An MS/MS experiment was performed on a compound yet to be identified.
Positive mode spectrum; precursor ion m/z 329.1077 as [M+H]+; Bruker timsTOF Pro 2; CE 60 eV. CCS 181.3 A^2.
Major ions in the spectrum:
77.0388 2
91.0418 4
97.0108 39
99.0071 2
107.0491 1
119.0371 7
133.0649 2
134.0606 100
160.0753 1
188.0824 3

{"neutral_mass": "328.0994", "precursor_ion": "C16H17N4O2S+", "fragments": "188.0824 C10H10N3O+, 97.0108 C5H5S+", "diagnostic_ions": "77.0388 = phenyl", "formula": "C16H16N4O2S", "rdbe": "11", "groups": "amide; methoxy; benzene ring; thiophene", "smiles": "s1cccc1CC(=O)NCc1n[nH]c(-c2ccc(OC)cc2)n1"}
